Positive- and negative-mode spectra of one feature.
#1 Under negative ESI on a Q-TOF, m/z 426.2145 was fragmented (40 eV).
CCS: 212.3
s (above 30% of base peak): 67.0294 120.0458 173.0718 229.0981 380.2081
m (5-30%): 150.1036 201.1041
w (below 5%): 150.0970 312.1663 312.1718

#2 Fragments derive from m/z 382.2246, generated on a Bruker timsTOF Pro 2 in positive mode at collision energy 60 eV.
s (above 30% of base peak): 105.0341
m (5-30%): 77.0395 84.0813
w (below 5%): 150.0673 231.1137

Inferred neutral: 381.2163 from 426.2145 as [M+HCOO]-, 381.2173 from 382.2246 as [M+H]+
{"formula": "C21H27N5O2", "fragments": "from the [M+HCOO]- precursor, 380.2081 C21H26N5O2-; 229.0981 C13H13N2O2-; 173.0718 C10H9N2O-; 120.0458 C7H6NO-; 67.0294 C3H3N2-", "smiles": "O=C(NC1CCN(C(=O)c2ccccc2)CC1)N1CCC(n2ccnc2)CC1"}
